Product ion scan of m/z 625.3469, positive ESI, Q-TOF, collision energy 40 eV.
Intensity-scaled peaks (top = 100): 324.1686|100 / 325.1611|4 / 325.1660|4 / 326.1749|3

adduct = [2M+Na]+
formula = C17H23N3O2
